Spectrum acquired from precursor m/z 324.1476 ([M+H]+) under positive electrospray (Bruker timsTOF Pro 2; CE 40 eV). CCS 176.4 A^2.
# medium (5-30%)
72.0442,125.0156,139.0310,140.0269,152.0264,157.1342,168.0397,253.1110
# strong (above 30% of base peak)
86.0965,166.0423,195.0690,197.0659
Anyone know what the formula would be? C16H22ClN3O2. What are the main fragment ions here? 195.0690 C10H12ClN2+, 166.0423 C9H9ClN+, 157.1342 C8H17N2O+, 152.0264 C8H7ClN+, 140.0269 C7H7ClN+, 125.0156 C7H6Cl+, 86.0965 C5H12N+, 72.0442 C3H6NO+. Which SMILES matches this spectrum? N1CCN(CC(=O)NCC(C)C)C(c2ccccc2Cl)C1=O.
